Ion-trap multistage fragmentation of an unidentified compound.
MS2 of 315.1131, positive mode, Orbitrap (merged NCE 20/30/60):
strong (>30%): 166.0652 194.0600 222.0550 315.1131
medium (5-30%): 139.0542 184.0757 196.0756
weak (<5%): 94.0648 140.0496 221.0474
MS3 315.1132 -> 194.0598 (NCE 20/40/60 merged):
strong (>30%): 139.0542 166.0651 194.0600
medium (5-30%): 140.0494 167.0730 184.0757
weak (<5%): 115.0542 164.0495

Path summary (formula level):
C20H15N2O2+ -(C7H7NO)-> C13H8NO+
{"adduct": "[M+H]+", "formula": "C20H14N2O2", "smiles": "O=C(Nc1ccccc1)c1ccc2noc(-c3ccccc3)c2c1", "name": "N,3-diphenyl-2,1-benzoxazole-5-carboxamide"}
